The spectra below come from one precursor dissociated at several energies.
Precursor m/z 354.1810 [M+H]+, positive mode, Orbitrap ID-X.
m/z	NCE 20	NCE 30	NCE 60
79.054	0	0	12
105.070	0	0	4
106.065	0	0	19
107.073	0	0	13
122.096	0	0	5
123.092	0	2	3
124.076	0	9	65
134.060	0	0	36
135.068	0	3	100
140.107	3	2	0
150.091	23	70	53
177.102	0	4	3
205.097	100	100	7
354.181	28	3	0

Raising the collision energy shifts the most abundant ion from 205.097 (C11H13N2O2+) to 135.068 (C8H9NO+).
Q: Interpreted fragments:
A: 205.097 C11H13N2O2+, 150.091 C9H12NO+, 135.068 C8H9NO+, 134.060 C8H8NO+, 107.073 C7H9N+, 106.065 C7H8N+, 79.054 C6H7+
Q: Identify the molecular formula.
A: C20H23N3O3
Q: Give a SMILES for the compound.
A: COc1ccc(C)cc1N1CC(C(=O)NCc2cccc(C)n2)CC1=O
